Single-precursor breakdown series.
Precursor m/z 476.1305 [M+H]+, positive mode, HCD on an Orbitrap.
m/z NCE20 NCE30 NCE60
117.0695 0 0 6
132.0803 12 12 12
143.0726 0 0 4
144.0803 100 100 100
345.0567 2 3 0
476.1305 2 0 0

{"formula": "C22H25N3O5S2", "smiles": "CC(=O)Nc1ccc(S(=O)(=O)C2CS(=O)(=O)CC2NCCc2c[nH]c3ccccc23)cc1"}
